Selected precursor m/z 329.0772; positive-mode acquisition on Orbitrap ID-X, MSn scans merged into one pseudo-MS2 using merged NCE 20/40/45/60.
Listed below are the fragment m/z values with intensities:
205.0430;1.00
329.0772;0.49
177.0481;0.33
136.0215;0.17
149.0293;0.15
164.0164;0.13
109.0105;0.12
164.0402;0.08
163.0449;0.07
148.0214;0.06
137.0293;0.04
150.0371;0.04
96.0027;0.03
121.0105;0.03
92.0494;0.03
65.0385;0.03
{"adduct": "[M+H]+", "precursor_ion": "C17H17N2OS2+", "formula": "C17H16N2OS2", "rdbe": "11", "smiles": "Cc1ccc(SCC(=O)Nc2ccc3nc(C)sc3c2)cc1"}
